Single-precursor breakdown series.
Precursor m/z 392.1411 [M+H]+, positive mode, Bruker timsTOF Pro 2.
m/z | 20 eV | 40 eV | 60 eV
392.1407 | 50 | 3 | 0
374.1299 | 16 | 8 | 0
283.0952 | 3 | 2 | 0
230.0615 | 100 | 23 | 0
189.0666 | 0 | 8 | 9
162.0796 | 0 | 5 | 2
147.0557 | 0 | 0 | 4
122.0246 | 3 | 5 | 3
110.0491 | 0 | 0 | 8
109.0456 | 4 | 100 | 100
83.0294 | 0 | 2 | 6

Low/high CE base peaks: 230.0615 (C13H9FNO2+) / 109.0456 (C7H6F+).
FRAGMENTS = 374.1299 C22H17FN3O2+; 230.0615 C13H9FNO2+; 109.0456 C7H6F+
FORMULA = C22H18FN3O3
SMILES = O=C1CCc2cc(NC(=O)c3cccnc3OCc3ccccc3F)ccc2N1
